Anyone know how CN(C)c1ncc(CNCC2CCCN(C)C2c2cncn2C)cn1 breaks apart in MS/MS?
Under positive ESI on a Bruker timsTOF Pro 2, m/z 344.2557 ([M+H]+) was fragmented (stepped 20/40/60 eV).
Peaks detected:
Mass: 344.256, 180.150, 165.114, 136.088, 110.097, 109.077, 98.097, 83.061
Relative: 19, 6, 16, 100, 9, 5, 10, 6
CCS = 179.4
